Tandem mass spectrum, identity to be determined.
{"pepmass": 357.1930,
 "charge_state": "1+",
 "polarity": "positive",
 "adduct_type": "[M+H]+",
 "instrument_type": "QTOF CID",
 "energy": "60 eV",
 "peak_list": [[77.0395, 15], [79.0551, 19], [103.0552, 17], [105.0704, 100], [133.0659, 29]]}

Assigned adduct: [M+H]+. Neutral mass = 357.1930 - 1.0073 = 356.1857 Da.
Candidates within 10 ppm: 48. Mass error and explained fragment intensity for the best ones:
C12H24N10OS +0.6 ppm, 100%
C19H24N4O3 +2.5 ppm, 100%
C19H32O2S2 +3.8 ppm, 100%
C18H28O7 +6.2 ppm, 100%
Coverage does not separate C19H24N4O3 from C18H28O7; the formula is C19H24N4O3 (+2.5 ppm, RDBE 10).
Annotated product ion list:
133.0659 C9H9O+, loss of C10H16N4O2
105.0704 C8H9+, loss of C11H16N4O3
103.0552 C8H7+, loss of C11H18N4O3
79.0551 C6H7+, loss of C13H18N4O3
77.0395 C6H5+, loss of C13H20N4O3; phenyl
Our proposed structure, Cc1ccc(C)c(C(=O)NC2CCCCN(Cc3nc(C)no3)C2=O)c1, matches the formula C19H24N4O3.
